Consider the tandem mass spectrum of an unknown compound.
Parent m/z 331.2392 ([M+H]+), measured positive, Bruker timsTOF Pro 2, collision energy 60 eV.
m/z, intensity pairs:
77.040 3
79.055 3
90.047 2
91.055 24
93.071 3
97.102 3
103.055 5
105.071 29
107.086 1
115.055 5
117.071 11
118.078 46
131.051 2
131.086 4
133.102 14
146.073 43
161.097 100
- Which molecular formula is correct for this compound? C20H30N2O2
- Substance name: 2-[(4-tert-butylphenyl)formamido]-N-(4-methylcyclohexyl)acetamide
- Inferred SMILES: CC1CCC(NC(=O)CNC(=O)c2ccc(C(C)(C)C)cc2)CC1
